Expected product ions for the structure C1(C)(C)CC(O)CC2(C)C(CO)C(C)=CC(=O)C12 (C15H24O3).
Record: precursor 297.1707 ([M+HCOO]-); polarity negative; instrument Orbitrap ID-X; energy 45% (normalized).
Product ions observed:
big peaks: 188.1204 [C13H16O-], 203.1436 [C14H19O-], 221.1541 [C14H21O2-] | mid-size peaks: 44.9981, 187.1127 [C13H15O-], 205.1230 [C13H17O2-], 220.1100 [C13H16O3-] | small peaks: 191.1440 [C13H19O-], 203.1081 [C13H15O2-], 207.1385 [C13H19O2-], 219.1384 [C14H19O2-], 297.1694
